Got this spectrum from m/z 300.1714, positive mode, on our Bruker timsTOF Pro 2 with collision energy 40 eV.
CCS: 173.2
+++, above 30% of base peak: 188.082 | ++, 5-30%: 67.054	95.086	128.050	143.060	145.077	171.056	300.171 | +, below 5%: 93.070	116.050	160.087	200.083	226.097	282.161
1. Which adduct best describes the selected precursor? [M+H]+
2. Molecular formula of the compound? C17H21N3O2
3. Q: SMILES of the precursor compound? CC1(CO)CCCC1Nc1cc(C(N)=O)c2ccccc2n1
